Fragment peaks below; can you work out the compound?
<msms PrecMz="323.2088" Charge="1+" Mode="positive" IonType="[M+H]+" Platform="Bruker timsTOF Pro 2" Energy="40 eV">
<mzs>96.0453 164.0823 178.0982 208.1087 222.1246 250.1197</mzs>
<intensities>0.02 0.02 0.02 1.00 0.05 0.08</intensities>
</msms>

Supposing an [M+H]+ ion, M works out to 323.2088 - 1.0073 = 322.2015 Da.
Accurate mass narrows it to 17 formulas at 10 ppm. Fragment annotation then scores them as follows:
C13H27FN4O4 -0.3 ppm, 98%
C14H31N2O4P -1.9 ppm, 98%
C15H31ClN2O3 -2.5 ppm, 98%
C16H26N4O3 +3.2 ppm, 100%
Parsimony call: C16H26N4O3 (+3.2 ppm, RDBE 6) beats C13H27FN4O4, which covers the fragments equally but needs more heteroatom kinds.
Product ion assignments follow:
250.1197 C12H16N3O3+, loss of C4H11N
222.1246 C11H16N3O2+, loss of C5H11NO
208.1087 C10H14N3O2+, loss of C6H13NO
Observed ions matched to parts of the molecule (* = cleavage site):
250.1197 *C(=O)CCc1c(C)nc(N2CCOCC2)[nH]c1=O
222.1246 *CCc1c(C)nc(N2CCOCC2)[nH]c1=O
208.1087 *Cc1c(C)nc(N2CCOCC2)[nH]c1=O
Verdict: Cc1nc(N2CCOCC2)[nH]c(=O)c1CCC(=O)NCC(C)C (formula C16H26N4O3).
